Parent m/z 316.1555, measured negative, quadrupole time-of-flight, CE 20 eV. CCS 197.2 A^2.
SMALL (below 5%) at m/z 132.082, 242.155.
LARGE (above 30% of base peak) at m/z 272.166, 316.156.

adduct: [M-H]-
neutral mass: 317.1627
precursor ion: C18H22NO4-
fragments: 272.166 C17H22NO2-
neutral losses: CO2 (carbon dioxide) to 272.166
formula: C18H23NO4
rdbe: 8
groups: carboxylic acid, amide, benzene ring
smiles: CCC1OCCCC1C(=O)N1CCc2c(cccc2C(=O)O)C1
